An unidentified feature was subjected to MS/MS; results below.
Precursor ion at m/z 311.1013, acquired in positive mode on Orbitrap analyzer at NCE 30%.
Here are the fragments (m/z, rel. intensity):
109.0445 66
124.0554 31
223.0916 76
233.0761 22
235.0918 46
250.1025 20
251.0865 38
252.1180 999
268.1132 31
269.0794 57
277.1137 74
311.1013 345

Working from [M+H]+: M = 311.1013 - 1.0073 = 310.0940 Da.
Taking C18H15FN2S from the 30 candidates at 5 ppm (+0.1 ppm error, RDBE 12).
Peak-by-peak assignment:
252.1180 C17H15FN+, loss of CHNS
235.0918 C17H12F+, loss of CH4N2S
223.0916 C16H12F+, loss of C2H4N2S
124.0554 C7H7FN+, loss of C11H9NS
109.0445 C7H6F+, loss of C11H10N2S; fluorobenzyl
Candidate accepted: Fc1ccc(C2NC(=S)NC3=C2CCc2ccccc23)cc1, C18H15FN2S.
